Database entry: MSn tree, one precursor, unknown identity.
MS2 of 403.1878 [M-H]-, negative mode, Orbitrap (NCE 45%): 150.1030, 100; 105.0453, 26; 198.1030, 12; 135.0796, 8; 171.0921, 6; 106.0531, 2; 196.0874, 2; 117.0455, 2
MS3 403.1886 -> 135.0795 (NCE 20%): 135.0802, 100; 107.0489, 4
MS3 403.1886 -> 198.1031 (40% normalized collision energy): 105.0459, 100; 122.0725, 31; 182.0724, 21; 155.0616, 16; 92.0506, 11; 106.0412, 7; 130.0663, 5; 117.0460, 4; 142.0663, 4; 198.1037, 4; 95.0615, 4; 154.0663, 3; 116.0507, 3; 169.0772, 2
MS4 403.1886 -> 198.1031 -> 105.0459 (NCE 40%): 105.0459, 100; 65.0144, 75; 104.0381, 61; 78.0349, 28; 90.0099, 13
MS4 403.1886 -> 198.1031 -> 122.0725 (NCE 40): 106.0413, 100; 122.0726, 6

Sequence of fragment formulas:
C22H23N6O2- -(C15H14N3O2)-> C7H9N3-
C22H23N6O2- -(C10H11N3O2)-> C12H12N3- -(C6H7N)-> C6H5N2-
C22H23N6O2- -(C10H11N3O2)-> C12H12N3- -(C6H4)-> C6H8N3-
Question: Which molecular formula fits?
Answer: C22H24N6O2
Question: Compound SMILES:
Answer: Cn1nc2c(c1NC(=O)C(=O)N1CCc3c(cnn3-c3ccccc3)C1)CCCC2
